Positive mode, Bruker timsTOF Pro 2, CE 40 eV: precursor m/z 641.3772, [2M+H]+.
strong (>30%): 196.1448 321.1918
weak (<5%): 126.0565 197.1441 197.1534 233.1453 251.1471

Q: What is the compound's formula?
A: C16H24N4O3
Q: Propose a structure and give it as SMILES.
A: CC(C)c1nc(C2CCN(C(=O)C3CCNC(=O)C3)CC2)no1
